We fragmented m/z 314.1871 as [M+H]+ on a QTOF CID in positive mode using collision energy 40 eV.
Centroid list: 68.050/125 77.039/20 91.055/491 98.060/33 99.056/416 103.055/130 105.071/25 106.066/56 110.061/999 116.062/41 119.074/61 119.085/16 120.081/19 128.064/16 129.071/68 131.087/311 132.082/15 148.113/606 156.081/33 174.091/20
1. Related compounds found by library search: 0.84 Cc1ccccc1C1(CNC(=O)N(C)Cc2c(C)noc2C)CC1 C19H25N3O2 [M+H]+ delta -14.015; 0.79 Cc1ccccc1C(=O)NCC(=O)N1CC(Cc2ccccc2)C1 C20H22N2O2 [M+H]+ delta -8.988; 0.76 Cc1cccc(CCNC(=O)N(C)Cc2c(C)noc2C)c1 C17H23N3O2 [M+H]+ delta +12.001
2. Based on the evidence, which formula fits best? C18H23N3O2
3. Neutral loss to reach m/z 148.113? C8H10N2O2
4. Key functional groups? urea; benzene ring
5. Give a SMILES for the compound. Cc1noc(C)c1CN(C)C(=O)NCC1(c2ccccc2)CC1
